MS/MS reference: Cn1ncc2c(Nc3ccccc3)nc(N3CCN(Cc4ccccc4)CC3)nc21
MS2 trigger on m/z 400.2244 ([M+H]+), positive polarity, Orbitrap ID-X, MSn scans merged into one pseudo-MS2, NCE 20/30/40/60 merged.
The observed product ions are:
strong (>30%): 224.0930 267.1349
medium (5-30%): 77.0385 95.0491 239.1038 241.1194 295.1664 400.2247
weak (<5%): 51.0229 91.0541 105.0446 147.0664 182.0712 199.0977 225.1135 240.1117
